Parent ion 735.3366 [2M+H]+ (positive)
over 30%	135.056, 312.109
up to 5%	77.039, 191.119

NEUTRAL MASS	367.1644
FORMULA	C19H21N5O3
RDBE	12
GROUPS	amide, benzene ring, pyrazole
SMILES	c1(C2CC2)cc(C(=O)Nc2ccc(-c3noc(=O)[nH]3)cc2)nn1C(C)(C)C
NAME	1-tert-butyl-5-cyclopropyl-N-[4-(5-oxo-4,5-dihydro-1,2,4-oxadiazol-3-yl)phenyl]-1H-pyrazole-3-carboxamide
INSTRUMENT	Bruker timsTOF Pro 2
COLLISION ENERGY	60 eV
CCS	242.5
